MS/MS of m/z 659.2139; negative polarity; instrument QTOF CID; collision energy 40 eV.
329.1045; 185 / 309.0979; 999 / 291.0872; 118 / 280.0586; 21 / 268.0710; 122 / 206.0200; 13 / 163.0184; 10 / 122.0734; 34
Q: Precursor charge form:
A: [2M-H]-
Q: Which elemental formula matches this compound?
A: C14H14F4N4O
Q: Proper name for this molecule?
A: 2-fluoro-N-[1-(3-methyl-1H-1,2,4-triazol-5-yl)propyl]-3-(trifluoromethyl)benzamide
Q: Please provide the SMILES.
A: CCC(NC(=O)c1cccc(C(F)(F)F)c1F)c1nc(C)n[nH]1
